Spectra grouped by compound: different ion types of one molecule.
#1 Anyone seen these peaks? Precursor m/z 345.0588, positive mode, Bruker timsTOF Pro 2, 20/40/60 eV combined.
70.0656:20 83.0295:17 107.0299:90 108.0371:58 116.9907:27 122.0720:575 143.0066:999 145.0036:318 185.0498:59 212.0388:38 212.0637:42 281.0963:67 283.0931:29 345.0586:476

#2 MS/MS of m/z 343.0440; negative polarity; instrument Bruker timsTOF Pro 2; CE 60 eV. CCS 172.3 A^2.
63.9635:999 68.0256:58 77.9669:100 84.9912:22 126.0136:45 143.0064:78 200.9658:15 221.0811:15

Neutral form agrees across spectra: 344.0515 from 345.0588 as [M+H]+; 344.0513 from 343.0440 as [M-H]-.
Formula	C13H14ClFN4O2S
Fragments	from the [M+H]+ precursor, 143.0066 C7H5ClF+, 108.0371 C7H5F+, 107.0299 C7H4F+
Smiles	O=S(=O)(Cc1cc(Cl)ccc1F)NC1CCCn2ncnc21
